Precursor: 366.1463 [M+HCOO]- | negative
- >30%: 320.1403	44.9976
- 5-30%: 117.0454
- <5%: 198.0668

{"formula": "C19H19N3O2", "smiles": "O=C(Cn1cnc2ccccc21)NCC1Cc2ccccc2CO1", "instrument": "Orbitrap ID-X", "collision_energy": "NCE 20%"}
